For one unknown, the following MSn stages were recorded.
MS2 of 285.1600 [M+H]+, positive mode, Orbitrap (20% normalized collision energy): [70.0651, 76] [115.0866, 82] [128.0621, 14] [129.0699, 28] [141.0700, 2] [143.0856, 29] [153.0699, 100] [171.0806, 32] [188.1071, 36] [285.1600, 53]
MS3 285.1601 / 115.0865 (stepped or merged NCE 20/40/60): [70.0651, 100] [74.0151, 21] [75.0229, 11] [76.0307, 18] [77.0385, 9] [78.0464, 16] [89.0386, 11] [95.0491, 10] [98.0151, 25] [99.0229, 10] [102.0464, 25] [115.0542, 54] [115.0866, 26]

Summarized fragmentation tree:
C17H21N2O2+, minus C12H10O gives C5H11N2O+
{"formula": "C17H20N2O2", "smiles": "C#CCOC1Cc2ccccc2C1NC(=O)C1CCCN1"}
